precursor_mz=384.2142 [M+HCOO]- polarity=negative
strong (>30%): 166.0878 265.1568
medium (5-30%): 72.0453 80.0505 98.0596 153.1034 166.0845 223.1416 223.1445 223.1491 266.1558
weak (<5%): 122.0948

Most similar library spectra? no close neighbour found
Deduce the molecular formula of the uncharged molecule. C17H29N3O4
Identify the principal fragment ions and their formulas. 265.1568 C14H21N2O3-, 166.0878 C9H12NO2-, 153.1034 C8H13N2O-
What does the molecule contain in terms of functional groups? amide; alcohol; piperidine
Proposed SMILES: CNC(=O)CC1(O)CCCN(C(=O)C2(NC(C)=O)CCCCC2)C1
Which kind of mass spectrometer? Bruker timsTOF Pro 2
Energy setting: 40 eV
Collision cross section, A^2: 185.7
